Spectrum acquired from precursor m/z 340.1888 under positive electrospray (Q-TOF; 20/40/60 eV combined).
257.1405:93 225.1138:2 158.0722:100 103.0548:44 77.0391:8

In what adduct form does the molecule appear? [M+H]+
Mass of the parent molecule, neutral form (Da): 339.1808
Formulas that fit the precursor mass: C17H21N7O (+2.3 ppm), C16H31ClFNOS (+4.8 ppm), C10H26N7O4P (+9.2 ppm); 33 CHNOPSFCl formulas within 10 ppm
Which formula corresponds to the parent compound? C17H21N7O
Give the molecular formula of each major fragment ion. 257.1405 C14H17N4O+; 158.0722 C9H8N3+; 77.0391 C6H5+
SMILES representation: COC1CC(c2nncn2C)N(Cc2cnn(-c3ccccc3)n2)C1
